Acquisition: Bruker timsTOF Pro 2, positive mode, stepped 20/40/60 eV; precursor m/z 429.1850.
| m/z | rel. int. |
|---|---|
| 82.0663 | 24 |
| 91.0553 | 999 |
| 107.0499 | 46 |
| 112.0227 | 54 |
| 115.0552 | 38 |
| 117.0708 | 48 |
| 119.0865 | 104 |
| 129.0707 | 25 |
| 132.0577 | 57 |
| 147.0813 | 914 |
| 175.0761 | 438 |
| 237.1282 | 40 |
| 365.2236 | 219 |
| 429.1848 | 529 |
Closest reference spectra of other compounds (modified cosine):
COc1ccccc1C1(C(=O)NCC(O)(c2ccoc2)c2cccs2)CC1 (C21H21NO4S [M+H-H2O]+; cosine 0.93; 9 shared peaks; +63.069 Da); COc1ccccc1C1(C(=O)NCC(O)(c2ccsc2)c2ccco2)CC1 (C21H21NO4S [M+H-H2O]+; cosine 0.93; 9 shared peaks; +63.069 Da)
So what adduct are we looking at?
[M+H]+
Mass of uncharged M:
428.1770
Formula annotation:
C23H28N2O4S
Identify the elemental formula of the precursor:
C23H29N2O4S+
Functional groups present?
amide, methoxy, sulfonamide, benzene ring, piperidine
Please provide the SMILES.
COc1ccccc1C1(C(=O)NC2CCN(S(=O)(=O)Cc3ccccc3)CC2)CC1
